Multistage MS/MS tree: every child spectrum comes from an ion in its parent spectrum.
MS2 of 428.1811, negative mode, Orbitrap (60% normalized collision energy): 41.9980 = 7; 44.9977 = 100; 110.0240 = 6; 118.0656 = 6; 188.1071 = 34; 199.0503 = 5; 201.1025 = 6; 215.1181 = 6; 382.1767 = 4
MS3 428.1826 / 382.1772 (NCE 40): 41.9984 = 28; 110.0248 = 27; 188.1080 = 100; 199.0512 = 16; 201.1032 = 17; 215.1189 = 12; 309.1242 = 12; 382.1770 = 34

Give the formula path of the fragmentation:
C22H26N3O6-, minus CH2O2 gives C21H24N3O4-
{"adduct": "[M+HCOO]-", "formula": "C21H25N3O4", "smiles": "CCCC(=O)Nc1ccc2c(c1)CN(C(=O)c1ccco1)C(C(=O)N(C)C)C2", "name": "7-BUTANAMIDO-2-(FURAN-2-CARBONYL)-N,N-DIMETHYL-1,2,3,4-TETRAHYDROISOQUINOLINE-3-CARBOXAMIDE"}
